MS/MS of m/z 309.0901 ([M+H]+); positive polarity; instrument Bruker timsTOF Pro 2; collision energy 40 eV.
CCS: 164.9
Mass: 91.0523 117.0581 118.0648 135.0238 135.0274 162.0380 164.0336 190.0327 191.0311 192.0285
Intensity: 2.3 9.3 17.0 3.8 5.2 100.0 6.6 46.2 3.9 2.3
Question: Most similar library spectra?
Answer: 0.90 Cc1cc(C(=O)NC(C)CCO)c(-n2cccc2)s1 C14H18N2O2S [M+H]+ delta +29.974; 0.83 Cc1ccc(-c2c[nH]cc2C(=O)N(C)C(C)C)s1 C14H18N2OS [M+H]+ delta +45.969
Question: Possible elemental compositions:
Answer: C14H16N2O4S (-0.8 ppm), C8H15F3N2O7 (-1.0 ppm), C10H19ClF2O6 (-3.2 ppm), C14H16F4OS (-9.7 ppm); 65 CHNOPSFCl formulas within 10 ppm
Question: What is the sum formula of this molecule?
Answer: C14H16N2O4S
Question: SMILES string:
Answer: COC(=O)C(CO)NC(=O)c1cc(C)sc1-n1cccc1
